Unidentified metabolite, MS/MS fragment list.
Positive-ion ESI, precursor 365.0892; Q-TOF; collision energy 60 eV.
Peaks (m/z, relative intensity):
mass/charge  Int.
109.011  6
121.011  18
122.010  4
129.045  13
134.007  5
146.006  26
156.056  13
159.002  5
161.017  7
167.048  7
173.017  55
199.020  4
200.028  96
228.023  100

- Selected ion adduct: [M+H]+
- Which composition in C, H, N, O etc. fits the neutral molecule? C16H14F2N4O2S
- Any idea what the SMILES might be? O=C(c1cnn2c(-c3cccs3)ccnc12)N1CCOCC(F)(F)C1
